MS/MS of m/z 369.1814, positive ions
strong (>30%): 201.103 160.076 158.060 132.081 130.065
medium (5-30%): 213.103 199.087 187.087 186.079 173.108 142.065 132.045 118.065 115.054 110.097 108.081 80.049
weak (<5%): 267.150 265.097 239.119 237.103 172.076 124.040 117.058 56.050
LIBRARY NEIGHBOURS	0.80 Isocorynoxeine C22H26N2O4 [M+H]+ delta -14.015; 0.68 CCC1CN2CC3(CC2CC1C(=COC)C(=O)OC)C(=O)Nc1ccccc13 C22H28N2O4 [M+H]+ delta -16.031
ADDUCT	[M+H]+
FORMULA	C21H24N2O4
FRAGMENTS	201.103 C12H13N2O+, 160.076 C10H10NO+, 158.060 C10H8NO+, 132.081 C9H10N+, 130.065 C9H8N+
CLASS	Organoheterocyclic compounds / Indolizidines
NAME	Uncarine A
SMILES	O1C=C(C(=O)OC)C2CC3N(CCC34C(=O)Nc3ccccc34)CC2C1C
REPORTED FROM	Uncaria tomentosa, Mitragyna speciosa, Mitragyna parvifolia, Uncaria macrophylla and 26 more
INSTRUMENT	Orbitrap ID-X
COLLISION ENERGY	60% (normalized)
